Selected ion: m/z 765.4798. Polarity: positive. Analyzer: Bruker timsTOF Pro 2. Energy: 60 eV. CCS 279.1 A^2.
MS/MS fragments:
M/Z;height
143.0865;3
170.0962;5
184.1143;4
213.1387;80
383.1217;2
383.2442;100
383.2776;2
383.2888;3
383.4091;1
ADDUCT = [2M+H]+
FORMULA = C22H30N4O2
FRAGMENTS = 383.2442 C22H31N4O2+, 213.1387 C14H17N2+, 170.0962 C12H12N+, 143.0865 C11H11+
RDBE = 10
GROUPS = amide, tertiary amine, benzene ring, indole, piperidine
SMILES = CC(=O)NC1CCCN(C(=O)CN2CCC(c3c[nH]c4ccccc34)CC2)C1
